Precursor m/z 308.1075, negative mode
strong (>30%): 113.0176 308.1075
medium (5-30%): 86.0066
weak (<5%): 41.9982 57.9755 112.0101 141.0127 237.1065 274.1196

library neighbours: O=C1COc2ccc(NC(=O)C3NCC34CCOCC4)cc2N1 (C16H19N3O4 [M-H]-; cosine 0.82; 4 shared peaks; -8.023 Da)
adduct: [M-H]-
candidate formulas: C14H19N3O3S (+0.2 ppm), C14H16F5NO (-1.4 ppm), C9H14F3N7O2 (-4.3 ppm); 17 CHNOPSFCl formulas within 5 ppm
formula: C14H19N3O3S
rdbe: 7
groups: amide; alcohol; thiazole
smiles: Cc1ncc(NC(=O)C(=O)NC2CC3CC(CO)CC32)s1
instrument: Orbitrap ID-X, MSn scans merged into one pseudo-MS2
collision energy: NCE 20/30/40/60 merged
